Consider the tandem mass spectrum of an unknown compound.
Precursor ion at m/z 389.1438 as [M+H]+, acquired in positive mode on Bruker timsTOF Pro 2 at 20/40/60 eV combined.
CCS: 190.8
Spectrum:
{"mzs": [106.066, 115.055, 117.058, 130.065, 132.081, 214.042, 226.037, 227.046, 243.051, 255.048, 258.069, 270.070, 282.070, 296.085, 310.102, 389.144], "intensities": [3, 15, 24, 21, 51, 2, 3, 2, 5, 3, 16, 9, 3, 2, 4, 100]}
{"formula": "C22H20N4OS", "smiles": "COc1ccc(-c2csc3ncnc(N4CCCC4c4cccnc4)c23)cc1", "name": "3-{1-[5-(4-methoxyphenyl)thieno[2,3-d]pyrimidin-4-yl]pyrrolidin-2-yl}pyridine"}
